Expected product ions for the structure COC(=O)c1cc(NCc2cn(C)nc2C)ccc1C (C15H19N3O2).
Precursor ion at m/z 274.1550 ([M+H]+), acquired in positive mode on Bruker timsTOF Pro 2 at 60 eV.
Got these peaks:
Big peaks (over 30%): m/z 68.0498 / 109.0768 [C6H9N2+]
Mid-size peaks (5 to 30%): m/z 82.0652 / 89.0390 [C7H5+] / 91.0551 [C7H7+] / 97.0767 [C5H9N2+] / 117.0575 [C8H7N+] / 118.0660 [C8H8N+]
Small peaks (up to 5%): m/z 77.0384 [C6H5+] / 80.0497 [C5H6N+] / 95.0614 [C5H7N2+] / 178.0880 [C10H12NO2+]
